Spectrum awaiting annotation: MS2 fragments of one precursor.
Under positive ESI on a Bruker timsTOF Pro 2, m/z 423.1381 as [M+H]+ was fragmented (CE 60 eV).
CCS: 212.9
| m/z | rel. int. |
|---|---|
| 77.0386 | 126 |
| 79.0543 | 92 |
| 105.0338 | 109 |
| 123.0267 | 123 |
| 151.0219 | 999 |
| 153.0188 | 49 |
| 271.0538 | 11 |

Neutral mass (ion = [M+H]+): 423.1381 - 1.0073 = 422.1308 Da.
Candidates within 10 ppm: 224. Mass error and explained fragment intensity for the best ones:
C19H25ClF2O6 +0.1 ppm, 100%
C24H18N6S -1.3 ppm, 100%
C23H22N2O4S +1.9 ppm, 100%
Explained-intensity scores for C23H22N2O4S and C24H18N6S are indistinguishable; the molecular formula is C23H22N2O4S (+1.9 ppm, RDBE 14).
So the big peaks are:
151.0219 C8H7OS+, loss of C15H16N2O3
123.0267 C7H7S+, loss of C16H16N2O4
105.0338 C7H5O+, loss of C16H18N2O3S; benzoyl
79.0543 C6H7+, loss of C17H16N2O4S
77.0386 C6H5+, loss of C17H18N2O4S; phenyl
Fragmentation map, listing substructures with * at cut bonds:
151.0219 *C(=O)c1cc2c(s1)CCC2
123.0267 *c1cc2c(s1)CCC2
105.0338 *C(=O)c1ccccc1
79.0543 *c1ccccc1
What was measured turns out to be COc1cc(NC(=O)c2cc3c(s2)CCC3)c(OC)cc1NC(=O)c1ccccc1, i.e. C23H22N2O4S.
